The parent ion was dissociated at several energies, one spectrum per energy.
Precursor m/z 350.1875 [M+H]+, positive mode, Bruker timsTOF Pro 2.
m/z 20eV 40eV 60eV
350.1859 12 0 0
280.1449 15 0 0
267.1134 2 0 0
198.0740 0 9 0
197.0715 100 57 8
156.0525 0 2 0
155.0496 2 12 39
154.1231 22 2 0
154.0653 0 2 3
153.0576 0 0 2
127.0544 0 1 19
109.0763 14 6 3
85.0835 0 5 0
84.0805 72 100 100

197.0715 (C12H9N2O+) is most intense at low collision energy but is overtaken by 84.0805 (C5H10N+) at high collision energy.
1. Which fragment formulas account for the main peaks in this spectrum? 280.1449 C17H18N3O+, 197.0715 C12H9N2O+, 154.1231 C9H16NO+, 127.0544 C10H7+, 109.0763 C6H9N2+, 84.0805 C5H10N+
2. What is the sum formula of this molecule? C21H23N3O2
3. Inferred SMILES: c1cc2ccccc2cc1-c1nnc(C2CCCCN2C(=O)C(C)C)o1
